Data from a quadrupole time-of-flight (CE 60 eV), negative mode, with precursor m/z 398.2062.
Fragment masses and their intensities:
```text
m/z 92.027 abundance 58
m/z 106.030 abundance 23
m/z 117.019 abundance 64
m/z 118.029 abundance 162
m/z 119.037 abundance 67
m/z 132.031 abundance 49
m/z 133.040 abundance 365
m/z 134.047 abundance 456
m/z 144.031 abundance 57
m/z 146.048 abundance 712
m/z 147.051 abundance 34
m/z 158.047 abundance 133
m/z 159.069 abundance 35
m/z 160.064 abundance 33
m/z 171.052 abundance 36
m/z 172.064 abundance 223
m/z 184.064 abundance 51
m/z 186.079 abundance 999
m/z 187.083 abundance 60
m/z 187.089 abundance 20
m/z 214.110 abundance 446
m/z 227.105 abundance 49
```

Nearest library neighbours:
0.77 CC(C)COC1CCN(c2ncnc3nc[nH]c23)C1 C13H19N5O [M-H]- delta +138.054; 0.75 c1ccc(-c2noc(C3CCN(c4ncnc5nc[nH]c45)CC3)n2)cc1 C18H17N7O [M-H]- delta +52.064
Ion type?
[M-H]-
Exact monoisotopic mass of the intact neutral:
399.2131
State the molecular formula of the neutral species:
C18H25N9O2
Precursor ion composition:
C18H24N9O2-
Annotate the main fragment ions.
214.110 C11H12N5-, 186.079 C9H8N5-, 172.064 C8H6N5-, 158.047 C7H4N5-, 146.048 C6H4N5-, 134.047 C5H4N5-, 119.037 C5H3N4-, 117.019 C5HN4-
The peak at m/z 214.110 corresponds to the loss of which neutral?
C7H12N4O2
Sum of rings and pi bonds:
11
2D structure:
c1(N2CCCC(c3nnn[nH]3)C2)ncnc2c1ncn2CC1(CO)CCOCC1
